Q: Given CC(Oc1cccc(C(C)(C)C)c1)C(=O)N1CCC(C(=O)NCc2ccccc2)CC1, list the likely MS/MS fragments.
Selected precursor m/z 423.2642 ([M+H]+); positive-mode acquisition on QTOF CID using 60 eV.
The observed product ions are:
# Abundant [over 30%]
82.0652	84.0809	91.0544	105.0702	112.0759	133.1017
# Less abundant [5 to 30%]
93.0700	94.0653	98.0599	106.0677	110.0968	117.0701	118.0776	131.0863	138.0920	162.0915	177.1280	245.1652
# Low abundance [up to 5%]
77.0385	79.0545
CCS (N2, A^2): 211.6
